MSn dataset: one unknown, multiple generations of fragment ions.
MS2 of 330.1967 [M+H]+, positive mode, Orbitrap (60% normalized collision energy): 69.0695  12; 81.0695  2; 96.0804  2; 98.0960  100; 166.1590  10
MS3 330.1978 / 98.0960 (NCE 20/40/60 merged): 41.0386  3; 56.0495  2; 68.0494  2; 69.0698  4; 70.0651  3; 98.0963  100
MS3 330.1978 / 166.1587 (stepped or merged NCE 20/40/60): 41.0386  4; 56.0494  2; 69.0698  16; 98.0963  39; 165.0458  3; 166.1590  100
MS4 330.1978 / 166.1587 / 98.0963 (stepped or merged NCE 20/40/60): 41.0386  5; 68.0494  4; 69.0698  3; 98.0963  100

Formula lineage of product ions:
C19H25FN3O+, minus C13H13FN2O gives C6H12N+
C19H25FN3O+, minus C8H5FN2O gives C11H20N+, minus C5H8 gives C6H12N+
1. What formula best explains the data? C19H24FN3O
2. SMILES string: O=c1c2ccc(F)cc2ncn1CC1CCN(C2CCCC2)CC1
